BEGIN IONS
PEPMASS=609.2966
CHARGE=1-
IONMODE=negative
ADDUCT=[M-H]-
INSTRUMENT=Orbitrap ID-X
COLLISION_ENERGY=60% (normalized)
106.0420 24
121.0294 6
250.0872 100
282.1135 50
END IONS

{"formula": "C37H42N2O6", "smiles": "c1(OC)cc2c(cc1OC)C(Cc1ccc(O)c(Oc3cc4c(cc3OC)CCN(C)C4Cc3ccc(O)cc3)c1)N(C)CC2", "name": "Liensinine", "main_family": "Nelumbonaceae"}
